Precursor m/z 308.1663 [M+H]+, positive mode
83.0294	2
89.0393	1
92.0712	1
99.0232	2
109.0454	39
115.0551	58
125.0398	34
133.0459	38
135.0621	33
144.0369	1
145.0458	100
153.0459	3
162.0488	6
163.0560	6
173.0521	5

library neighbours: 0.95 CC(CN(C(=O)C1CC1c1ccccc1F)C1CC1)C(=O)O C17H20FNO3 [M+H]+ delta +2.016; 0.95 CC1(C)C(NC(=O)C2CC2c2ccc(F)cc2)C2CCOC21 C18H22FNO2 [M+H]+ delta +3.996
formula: C17H22FNO3
groups: amide, alcohol, benzene ring, aryl fluoride
smiles: O=C(NCC(O)COCC1CC1)C1CC1c1ccccc1F
instrument: Bruker timsTOF Pro 2
collision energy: 60 eV
